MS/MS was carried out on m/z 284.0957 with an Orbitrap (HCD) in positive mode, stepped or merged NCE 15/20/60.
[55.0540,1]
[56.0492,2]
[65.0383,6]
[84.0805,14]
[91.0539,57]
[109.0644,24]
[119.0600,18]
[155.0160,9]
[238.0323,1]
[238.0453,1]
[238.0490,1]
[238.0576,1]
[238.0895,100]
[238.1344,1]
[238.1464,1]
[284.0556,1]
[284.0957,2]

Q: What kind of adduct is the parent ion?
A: [M+H]+
Q: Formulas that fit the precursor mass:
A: C13H15ClFN3O (-1.2 ppm), C13H17NO4S (+2.1 ppm), C8H12F3N5O3 (-2.8 ppm), C15H19Cl2N (-3.6 ppm), C6H12ClF2N9 (+4.2 ppm); 12 CHNOPSFCl formulas within 5 ppm
Q: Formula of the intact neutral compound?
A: C13H17NO4S
Q: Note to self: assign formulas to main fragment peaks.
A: 238.0895 C12H16NO2S+; 155.0160 C7H7O2S+; 91.0539 C7H7+; 84.0805 C5H10N+; 65.0383 C5H5+
Q: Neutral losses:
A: CH2O2 (formic acid (or H2O + CO)) to 238.0895
Q: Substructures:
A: carboxylic acid, sulfonamide, benzene ring, piperidine
Q: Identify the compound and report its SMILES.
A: Cc1ccc(S(=O)(=O)N2CCCCC2C(=O)O)cc1
